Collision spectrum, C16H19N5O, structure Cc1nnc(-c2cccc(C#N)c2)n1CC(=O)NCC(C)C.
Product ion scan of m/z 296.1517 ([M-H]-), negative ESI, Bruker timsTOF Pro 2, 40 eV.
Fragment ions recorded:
102.036 5 C7H4N-
127.030 100
129.046 13
155.062 21 C10H7N2-
182.060 40
183.067 28 C10H7N4-
195.068 6 C11H7N4-
197.084 13 C11H9N4-
